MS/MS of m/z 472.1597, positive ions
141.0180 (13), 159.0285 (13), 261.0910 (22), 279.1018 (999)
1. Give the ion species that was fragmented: [M+NH4]+
2. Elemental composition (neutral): C24H22O9
3. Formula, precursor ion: C24H26NO9+
4. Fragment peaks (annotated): 279.1018 C18H15O3+
5. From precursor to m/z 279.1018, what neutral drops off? C6H11NO6
6. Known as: Echoside C
7. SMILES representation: O=C(O)C1OC(Oc2c(-c3ccccc3)cc(O)c(-c3ccccc3)c2O)C(O)C(O)C1O
8. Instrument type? Orbitrap ID-X
9. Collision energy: 20% (normalized)
